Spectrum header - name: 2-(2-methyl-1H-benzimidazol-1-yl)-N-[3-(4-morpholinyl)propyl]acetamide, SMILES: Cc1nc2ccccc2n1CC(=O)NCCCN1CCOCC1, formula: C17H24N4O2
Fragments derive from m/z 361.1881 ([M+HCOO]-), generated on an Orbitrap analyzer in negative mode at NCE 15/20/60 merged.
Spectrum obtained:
strong (>30%): 44.998 130.053 [C8H6N2-] 145.076 [C9H9N2-] 315.182 [C17H23N4O2-]
weak (<5%): 143.061 [C9H7N2-] 162.043
